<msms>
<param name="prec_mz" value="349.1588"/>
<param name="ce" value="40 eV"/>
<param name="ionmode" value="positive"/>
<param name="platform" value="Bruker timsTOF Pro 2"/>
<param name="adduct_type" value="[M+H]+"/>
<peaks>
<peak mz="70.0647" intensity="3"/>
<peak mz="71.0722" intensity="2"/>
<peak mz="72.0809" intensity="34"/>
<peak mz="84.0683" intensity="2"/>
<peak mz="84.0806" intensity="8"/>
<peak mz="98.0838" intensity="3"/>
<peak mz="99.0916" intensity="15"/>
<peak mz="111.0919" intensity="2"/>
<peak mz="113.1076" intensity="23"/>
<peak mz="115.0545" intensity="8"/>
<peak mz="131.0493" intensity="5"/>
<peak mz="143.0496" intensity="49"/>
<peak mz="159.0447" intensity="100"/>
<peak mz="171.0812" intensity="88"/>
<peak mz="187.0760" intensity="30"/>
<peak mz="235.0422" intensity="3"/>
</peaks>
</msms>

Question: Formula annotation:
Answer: C18H24N2O3S
Question: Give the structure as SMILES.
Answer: N1(CC)CCN(S(=O)(=O)c2ccc(OCC)c3ccccc23)CC1
